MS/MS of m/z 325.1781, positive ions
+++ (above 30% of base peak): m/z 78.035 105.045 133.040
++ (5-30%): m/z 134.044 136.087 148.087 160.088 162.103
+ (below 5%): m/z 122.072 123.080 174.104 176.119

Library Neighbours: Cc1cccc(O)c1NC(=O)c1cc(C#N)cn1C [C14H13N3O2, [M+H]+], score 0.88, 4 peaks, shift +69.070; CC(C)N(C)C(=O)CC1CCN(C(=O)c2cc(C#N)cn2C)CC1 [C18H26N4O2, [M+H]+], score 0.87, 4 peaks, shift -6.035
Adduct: [M+H]+
Formula: C17H20N6O
Fragments: 133.040 C7H5N2O+; 105.045 C6H5N2+; 78.035 C5H4N+
Smiles: Cn1cc(C#N)cc1C(=O)N1CCCC(c2n[nH]c(C3CC3)n2)C1
Instrument: Bruker timsTOF Pro 2
Collision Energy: 60 eV
Ccs: 181.8
